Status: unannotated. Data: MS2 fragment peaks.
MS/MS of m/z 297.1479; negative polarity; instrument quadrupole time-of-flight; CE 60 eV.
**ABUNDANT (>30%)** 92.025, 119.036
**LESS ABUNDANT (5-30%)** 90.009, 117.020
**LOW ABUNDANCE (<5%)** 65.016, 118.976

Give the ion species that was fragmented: [M-H]-
Anyone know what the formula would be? C15H18N6O
Connectivity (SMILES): O1CCC(CNc2cnc(C#N)cn2)C1c1cnn(CC)c1
Exam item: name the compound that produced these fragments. rac-5-({[(2R,3S)-2-(1-ethyl-1H-pyrazol-4-yl)oxolan-3-yl]methyl}amino)pyrazine-2-carbonitrile
